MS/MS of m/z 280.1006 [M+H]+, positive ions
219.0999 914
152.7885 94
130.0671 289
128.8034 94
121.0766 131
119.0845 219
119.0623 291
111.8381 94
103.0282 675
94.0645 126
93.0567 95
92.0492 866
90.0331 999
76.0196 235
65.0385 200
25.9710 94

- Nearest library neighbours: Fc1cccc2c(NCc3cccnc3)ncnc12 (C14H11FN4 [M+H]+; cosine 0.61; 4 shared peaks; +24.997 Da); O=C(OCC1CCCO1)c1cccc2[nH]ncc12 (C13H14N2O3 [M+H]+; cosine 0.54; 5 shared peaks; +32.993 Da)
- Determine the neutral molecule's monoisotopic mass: 279.0929
- Candidate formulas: C8H16F3NO6 (+1.3 ppm), C14H17NO3S (+1.5 ppm), C11H15F2NO5 (+5.4 ppm), C6H13F4N5O3 (-7.6 ppm), C14H14FNO4 (+9.4 ppm); 23 CHNOPSFCl formulas within 10 ppm
- Provide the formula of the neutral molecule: C14H17NO3S
- What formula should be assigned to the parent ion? C14H18NO3S+
- Which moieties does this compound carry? ester, lactam, thioether, benzene ring
- SMILES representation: CN1CCC(Sc2cccc(COC(C)=O)c2)C1=O
- Instrument: Bruker timsTOF Pro 2
- Which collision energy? 60 eV
- Collision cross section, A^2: 231.3
